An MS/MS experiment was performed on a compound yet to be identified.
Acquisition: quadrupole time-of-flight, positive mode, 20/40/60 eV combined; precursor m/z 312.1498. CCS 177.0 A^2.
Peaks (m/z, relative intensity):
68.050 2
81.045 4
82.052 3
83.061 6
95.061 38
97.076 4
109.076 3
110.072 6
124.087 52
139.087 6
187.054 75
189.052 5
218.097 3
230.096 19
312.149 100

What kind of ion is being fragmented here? [M+H]+. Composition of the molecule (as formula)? C13H21N5O2S. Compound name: 5-tert-butyl-N-methyl-N-[(1-methyl-1H-pyrazol-4-yl)methyl]-1H-pyrazole-4-sulfonamide. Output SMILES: CN(Cc1cnn(C)c1)S(=O)(=O)c1cn[nH]c1C(C)(C)C.
